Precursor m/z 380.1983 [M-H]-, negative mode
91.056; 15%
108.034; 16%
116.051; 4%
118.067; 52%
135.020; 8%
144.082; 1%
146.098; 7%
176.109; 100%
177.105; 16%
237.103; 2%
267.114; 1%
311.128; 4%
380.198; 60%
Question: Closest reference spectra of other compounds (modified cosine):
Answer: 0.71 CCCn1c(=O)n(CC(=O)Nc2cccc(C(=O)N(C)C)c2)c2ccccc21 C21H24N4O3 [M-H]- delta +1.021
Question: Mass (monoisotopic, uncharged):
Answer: 381.2052
Question: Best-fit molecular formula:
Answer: C22H27N3O3
Question: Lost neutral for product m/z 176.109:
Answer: C11H12N2O2
Question: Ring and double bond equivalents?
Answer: 11
Question: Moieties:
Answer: urea; benzene ring; pyridine
Question: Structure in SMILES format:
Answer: N(C(=O)N1CCCOC(c2ccccc2)C1)c1ccc(OC2CCCC2)nc1
Question: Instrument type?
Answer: Bruker timsTOF Pro 2
Question: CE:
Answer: stepped 20/40/60 eV
Question: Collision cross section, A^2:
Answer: 207.0
